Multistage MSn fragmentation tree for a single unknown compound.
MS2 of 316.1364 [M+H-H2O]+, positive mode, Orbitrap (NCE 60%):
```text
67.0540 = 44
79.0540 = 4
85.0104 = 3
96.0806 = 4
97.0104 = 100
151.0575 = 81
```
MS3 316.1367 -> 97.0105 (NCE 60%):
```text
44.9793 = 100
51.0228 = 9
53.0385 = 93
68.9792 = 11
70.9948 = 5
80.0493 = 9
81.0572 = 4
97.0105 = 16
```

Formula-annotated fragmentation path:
C18H22NO2S+ -(C13H17NO2)-> C5H5S+
FORMULA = C18H23NO3S
SMILES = Cc1cc(C(O)CNC(=O)C2(c3cccs3)CCCC2)c(C)o1
